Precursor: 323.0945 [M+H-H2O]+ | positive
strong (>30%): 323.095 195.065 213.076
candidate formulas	C19H17ClN2O2 (-0.2 ppm), C14H18Cl2N6 (+2.3 ppm), C7H19F3N6O2S2 (+4.4 ppm); 44 CHNOPSFCl formulas within 5 ppm
formula	C19H17ClN2O2
instrument	Orbitrap ID-X
collision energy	20% (normalized)
